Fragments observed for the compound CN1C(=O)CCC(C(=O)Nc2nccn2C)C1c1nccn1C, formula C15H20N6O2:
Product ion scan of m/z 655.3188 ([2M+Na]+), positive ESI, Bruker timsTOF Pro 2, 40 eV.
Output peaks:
large (> 30 %): [339.154 [C15H20N6NaO2+]]
medium (5–30 %): [242.090 [C11H13N3NaO2+] 257.102 [C11H14N4NaO2+]]
small (≤ 5 %): [146.069 [C6H9N3Na+]]
Collision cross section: 258.9
